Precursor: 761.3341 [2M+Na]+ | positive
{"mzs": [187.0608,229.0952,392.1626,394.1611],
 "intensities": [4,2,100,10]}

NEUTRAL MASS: 369.1722
FORMULA: C17H27N3O4S
SMILES: CCN(CC(=O)Nc1ccc(OC)cc1)S(=O)(=O)N1CCCCCC1
INSTRUMENT: Bruker timsTOF Pro 2
COLLISION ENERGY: 60 eV
CCS: 272.3
